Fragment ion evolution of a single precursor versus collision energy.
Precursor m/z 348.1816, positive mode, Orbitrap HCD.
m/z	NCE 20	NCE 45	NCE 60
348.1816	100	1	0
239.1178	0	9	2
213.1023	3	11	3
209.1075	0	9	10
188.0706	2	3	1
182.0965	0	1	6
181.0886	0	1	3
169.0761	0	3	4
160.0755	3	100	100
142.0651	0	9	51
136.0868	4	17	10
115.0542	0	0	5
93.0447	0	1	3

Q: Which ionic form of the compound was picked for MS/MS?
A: [M+H]+
Q: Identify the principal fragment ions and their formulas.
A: 213.1023 C13H13N2O+, 142.0651 C10H8N+, 136.0868 C7H10N3+
Q: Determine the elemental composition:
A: C20H21N5O
Q: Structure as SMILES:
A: Cc1ccc2nc(C(=O)N3CCN(c4ccnc(C)n4)CC3)ccc2c1
Q: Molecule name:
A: 6-methyl-2-[4-(2-methylpyrimidin-4-yl)piperazine-1-carbonyl]quinoline
